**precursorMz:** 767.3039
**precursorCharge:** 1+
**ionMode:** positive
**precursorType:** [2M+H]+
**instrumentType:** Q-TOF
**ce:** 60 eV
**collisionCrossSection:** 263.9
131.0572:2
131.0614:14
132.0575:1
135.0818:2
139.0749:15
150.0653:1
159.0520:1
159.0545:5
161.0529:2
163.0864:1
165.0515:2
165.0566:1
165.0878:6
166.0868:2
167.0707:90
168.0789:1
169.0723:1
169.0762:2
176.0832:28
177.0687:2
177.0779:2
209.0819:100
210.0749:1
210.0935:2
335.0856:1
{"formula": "C20H21N3O5", "smiles": "COc1ccc(C(CC(=O)O)NC(=O)Cc2n[nH]c3ccccc23)cc1OC", "name": "3-(3,4-dimethoxyphenyl)-3-[2-(1H-indazol-3-yl)acetamido]propanoic acid"}
